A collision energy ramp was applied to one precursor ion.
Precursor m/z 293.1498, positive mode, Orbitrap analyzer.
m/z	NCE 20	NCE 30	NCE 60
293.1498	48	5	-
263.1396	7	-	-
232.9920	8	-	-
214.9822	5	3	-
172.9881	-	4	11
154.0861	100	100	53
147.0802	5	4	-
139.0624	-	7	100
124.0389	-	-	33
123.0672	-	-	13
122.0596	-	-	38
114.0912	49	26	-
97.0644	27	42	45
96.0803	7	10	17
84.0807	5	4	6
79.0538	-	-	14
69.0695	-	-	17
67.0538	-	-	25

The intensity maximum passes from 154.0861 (C8H12NO2+) at low energy to 139.0624 (C7H9NO2+) at high energy.
1. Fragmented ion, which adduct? [M+H-H2O]+
2. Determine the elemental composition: C15H22N2O5
3. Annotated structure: COc1ccc(NC(=O)NCC2(O)CCOCC2)c(OC)c1
